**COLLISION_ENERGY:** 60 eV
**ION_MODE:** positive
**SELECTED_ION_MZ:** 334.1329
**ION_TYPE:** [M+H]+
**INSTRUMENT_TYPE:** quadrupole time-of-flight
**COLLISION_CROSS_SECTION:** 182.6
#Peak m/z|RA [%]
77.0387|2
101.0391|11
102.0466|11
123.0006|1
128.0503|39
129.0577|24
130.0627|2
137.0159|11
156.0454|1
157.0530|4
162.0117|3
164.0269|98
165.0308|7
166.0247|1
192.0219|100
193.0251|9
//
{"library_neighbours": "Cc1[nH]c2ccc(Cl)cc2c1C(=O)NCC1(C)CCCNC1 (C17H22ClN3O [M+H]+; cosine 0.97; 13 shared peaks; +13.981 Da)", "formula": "C17H20ClN3O2", "fragments": "192.0219 C10H7ClNO+, 164.0269 C9H7ClN+, 162.0117 C9H5ClN+, 129.0577 C9H7N+, 128.0503 C9H6N+", "smiles": "Cc1[nH]c2ccc(Cl)cc2c1C(=O)NC1CCC(=O)NC1(C)C"}
